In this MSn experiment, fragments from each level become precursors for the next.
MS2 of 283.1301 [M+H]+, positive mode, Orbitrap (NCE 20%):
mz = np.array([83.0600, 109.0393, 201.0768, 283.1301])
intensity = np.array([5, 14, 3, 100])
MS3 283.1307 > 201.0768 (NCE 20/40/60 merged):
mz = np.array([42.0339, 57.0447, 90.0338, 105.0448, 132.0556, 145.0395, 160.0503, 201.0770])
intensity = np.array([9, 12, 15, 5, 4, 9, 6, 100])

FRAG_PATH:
C14H15N6O+ -(C4H6N2)-> C10H9N4O+
FORMULA	C14H14N6O
NAME	1-methyl-N-[3-(5-methyl-1H-1,2,4-triazol-3-yl)phenyl]-1H-pyrazole-4-carboxamide
SMILES	Cc1nc(-c2cccc(NC(=O)c3cnn(C)c3)c2)n[nH]1
